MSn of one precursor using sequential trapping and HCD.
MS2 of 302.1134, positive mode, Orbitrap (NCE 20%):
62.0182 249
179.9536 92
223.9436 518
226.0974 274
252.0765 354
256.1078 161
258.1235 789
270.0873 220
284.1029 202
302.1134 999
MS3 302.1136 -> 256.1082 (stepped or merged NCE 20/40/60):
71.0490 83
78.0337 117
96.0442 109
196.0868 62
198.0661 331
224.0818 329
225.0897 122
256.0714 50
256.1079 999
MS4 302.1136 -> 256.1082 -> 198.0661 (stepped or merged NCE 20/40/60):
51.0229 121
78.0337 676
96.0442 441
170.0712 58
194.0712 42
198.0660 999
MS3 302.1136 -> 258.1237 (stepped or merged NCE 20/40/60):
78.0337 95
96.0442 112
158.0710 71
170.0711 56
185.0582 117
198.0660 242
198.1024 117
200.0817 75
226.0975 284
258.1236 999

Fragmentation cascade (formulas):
C15H16N3O4+ -(CH2O2)-> C14H14N3O2+ -(C3H6O)-> C11H8N3O+
C15H16N3O4+ -(CO2)-> C14H16N3O2+
1. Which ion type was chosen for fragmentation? [M+H]+
2. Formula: C15H15N3O4
3. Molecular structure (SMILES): COCCCn1c(C(=O)O)cc2c(=O)n3ccccc3nc21
